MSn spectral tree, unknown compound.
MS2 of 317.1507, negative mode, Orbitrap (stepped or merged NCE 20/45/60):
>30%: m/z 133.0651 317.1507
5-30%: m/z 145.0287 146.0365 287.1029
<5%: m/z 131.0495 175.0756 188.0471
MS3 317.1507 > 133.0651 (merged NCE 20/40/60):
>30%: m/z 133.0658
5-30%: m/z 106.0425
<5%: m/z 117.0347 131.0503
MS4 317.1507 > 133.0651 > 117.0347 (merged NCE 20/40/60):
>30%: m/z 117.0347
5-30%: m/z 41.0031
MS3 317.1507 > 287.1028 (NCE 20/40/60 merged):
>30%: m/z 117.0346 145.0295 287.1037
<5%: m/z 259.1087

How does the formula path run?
C17H21N2O4- -(C8H12N2O3)-> C9H9O- -(CH4)-> C8H5O-
C17H21N2O4- -(C2H6)-> C15H15N2O4-
Precursor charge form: [M-H]-. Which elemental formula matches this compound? C17H22N2O4. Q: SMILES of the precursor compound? COc1ccccc1C1C(C(C)=O)=C(O)C(=O)N1CCN(C)C.
